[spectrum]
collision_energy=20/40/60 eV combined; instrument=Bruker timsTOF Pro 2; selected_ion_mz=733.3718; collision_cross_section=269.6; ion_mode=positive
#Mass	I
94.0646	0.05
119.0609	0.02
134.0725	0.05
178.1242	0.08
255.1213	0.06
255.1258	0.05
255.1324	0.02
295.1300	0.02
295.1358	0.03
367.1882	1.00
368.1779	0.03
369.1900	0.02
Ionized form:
[2M+H]+
What's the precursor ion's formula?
C38H45N12O4+
Deduce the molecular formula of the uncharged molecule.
C19H22N6O2
Sum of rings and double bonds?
12
Functional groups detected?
pyridine
Inferred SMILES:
Cc1ccnc(-c2noc(C3CCc4nnn(C5CCOCC5)c4C3)n2)c1
